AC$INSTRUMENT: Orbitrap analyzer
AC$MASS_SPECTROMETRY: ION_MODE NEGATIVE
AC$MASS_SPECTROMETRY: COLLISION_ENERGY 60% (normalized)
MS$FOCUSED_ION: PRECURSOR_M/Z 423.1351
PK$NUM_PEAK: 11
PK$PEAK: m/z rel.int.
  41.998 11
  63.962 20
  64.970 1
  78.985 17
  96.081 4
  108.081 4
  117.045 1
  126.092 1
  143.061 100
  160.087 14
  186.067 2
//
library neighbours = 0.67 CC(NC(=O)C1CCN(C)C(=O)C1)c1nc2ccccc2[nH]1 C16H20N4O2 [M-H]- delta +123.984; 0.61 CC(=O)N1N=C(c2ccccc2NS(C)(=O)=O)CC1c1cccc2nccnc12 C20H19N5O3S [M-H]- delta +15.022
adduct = [M+HCOO]-
formula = C17H22N4O4S
smiles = CC(NC(=O)N1CCOC2(CCS(=O)(=O)C2)C1)c1nc2ccccc2[nH]1
